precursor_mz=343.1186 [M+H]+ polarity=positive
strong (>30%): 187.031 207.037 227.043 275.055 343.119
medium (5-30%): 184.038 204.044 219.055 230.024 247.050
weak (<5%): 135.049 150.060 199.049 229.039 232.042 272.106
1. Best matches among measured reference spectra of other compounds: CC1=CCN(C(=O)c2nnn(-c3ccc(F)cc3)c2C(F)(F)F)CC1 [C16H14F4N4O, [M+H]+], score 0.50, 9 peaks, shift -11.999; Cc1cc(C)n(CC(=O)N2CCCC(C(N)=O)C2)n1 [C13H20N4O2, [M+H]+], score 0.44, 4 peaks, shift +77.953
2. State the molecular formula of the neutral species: C15H14F4N4O
3. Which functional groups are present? amide, benzene ring, trifluoromethyl, aryl fluoride
4. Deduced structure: O=C(NC1CCCC1)c1nnn(-c2ccccc2F)c1C(F)(F)F
5. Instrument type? Bruker timsTOF Pro 2
6. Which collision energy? 20 eV
7. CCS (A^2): 169.8
